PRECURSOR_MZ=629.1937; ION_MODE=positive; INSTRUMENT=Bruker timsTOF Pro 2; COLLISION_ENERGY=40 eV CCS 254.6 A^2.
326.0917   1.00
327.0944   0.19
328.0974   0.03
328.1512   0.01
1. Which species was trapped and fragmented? [2M+Na]+
2. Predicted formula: C15H14FN3O3
3. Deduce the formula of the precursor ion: C30H28F2N6NaO6+
4. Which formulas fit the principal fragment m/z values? 326.0917 C15H14FN3NaO3+
